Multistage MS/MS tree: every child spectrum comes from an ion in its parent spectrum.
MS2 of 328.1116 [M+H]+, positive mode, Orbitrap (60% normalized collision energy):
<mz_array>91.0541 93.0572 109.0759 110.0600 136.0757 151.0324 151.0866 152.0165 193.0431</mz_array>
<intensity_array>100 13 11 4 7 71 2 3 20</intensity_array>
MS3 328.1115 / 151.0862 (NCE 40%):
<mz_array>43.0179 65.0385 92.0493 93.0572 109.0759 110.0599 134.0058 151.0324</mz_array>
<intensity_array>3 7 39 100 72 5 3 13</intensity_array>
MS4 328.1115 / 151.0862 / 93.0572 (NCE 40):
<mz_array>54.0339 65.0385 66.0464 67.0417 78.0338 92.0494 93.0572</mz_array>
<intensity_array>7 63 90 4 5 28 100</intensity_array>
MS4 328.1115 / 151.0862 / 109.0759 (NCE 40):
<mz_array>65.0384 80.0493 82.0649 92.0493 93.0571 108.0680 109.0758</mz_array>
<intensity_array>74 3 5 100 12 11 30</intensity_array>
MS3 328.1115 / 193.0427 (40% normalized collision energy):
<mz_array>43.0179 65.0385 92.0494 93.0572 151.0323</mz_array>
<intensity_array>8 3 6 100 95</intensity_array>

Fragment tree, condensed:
C17H18N3O2S+, minus C9H7NOS gives C8H11N2O+, minus C2H4NO gives C6H7N+
C17H18N3O2S+, minus C9H7NOS gives C8H11N2O+, minus C2H2O gives C6H9N2+
C17H18N3O2S+, minus C8H9NO gives C9H9N2OS+
Anyone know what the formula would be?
C17H17N3O2S
Candidate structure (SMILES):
CC(=O)Nc1cccc(NC(=S)NC(=O)Cc2ccccc2)c1
